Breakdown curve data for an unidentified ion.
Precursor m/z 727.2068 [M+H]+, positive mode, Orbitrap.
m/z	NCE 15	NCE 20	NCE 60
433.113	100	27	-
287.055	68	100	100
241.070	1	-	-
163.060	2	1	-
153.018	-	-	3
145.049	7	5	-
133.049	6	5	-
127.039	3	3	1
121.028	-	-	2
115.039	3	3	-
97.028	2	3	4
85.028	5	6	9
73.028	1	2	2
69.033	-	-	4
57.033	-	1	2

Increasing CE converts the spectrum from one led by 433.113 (C21H21O10+) to one led by 287.055 (C15H11O6+).
- Main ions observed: 433.113 C21H21O10+; 287.055 C15H11O6+
- So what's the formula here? C32H38O19
- Structure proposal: c1(-c2oc3cc(OC4OC(C)C(O)C(O)C4O)cc(O)c3c(=O)c2OC2OC(CO)C(OC3OC(CO)C(O)C(O)C3O)C2O)ccc(O)cc1
